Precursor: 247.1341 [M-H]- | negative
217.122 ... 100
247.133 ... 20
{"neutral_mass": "248.1412", "formula": "C15H20O3", "fragments": "217.122 C14H17O2-", "smiles": "CC=CCCc1cc(O)c2c(c1)OC(C)C2CO", "instrument": "Orbitrap ID-X", "collision_energy": "NCE 30"}
